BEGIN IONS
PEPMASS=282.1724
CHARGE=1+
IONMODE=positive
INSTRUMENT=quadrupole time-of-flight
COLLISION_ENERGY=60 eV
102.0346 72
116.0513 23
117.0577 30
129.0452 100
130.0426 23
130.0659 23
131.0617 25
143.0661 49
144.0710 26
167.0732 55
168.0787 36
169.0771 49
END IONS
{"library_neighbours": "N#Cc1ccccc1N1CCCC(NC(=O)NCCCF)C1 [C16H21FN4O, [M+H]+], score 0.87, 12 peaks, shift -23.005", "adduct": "[M+H]+", "neutral_mass": "281.1640", "candidate_formulas": "C12H27NO4S (-3.4 ppm), C16H19N5 (+3.8 ppm), C8H23N7O2S (+6.2 ppm), C13H23N5S (-8.2 ppm); 14 CHNOPSFCl formulas within 10 ppm", "formula": "C16H19N5", "fragments": "167.0732 C12H9N+, 129.0452 C8H5N2+, 102.0346 C7H4N+", "smiles": "N#Cc1ccccc1N1CCCC(NCc2cc[nH]n2)C1"}
